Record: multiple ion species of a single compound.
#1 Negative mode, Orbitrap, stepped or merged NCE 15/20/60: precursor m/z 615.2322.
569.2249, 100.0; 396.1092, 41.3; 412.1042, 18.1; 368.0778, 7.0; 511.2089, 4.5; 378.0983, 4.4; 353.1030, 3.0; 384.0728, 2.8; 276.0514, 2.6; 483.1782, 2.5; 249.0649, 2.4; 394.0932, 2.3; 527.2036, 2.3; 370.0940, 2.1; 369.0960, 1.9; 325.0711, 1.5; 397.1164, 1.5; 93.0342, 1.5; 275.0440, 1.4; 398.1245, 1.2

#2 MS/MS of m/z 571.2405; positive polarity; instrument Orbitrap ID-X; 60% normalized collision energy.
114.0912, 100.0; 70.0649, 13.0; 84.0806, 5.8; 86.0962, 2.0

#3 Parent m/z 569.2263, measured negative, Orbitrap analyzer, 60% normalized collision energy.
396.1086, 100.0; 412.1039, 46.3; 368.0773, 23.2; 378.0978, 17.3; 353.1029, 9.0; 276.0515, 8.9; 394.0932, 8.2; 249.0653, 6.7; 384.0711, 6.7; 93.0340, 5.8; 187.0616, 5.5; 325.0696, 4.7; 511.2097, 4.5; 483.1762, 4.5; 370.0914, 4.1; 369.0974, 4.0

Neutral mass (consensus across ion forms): 570.2340 from 615.2322 as [M+HCOO]-, 570.2332 from 571.2405 as [M+H]+, 570.2336 from 569.2263 as [M-H]-
Question: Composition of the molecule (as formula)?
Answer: C29H30N8O5
Question: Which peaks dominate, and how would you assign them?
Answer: from the [M-H]- precursor, 353.1029 C21H13N4O2-; 276.0515 C14H6N5O2-; 93.0340 C6H5O-
Question: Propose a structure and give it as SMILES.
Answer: CCn1c(-c2nonc2N)nc2cnc(Oc3cccc(NC(=O)c4ccc(OCCN5CCOCC5)cc4)c3)cc21
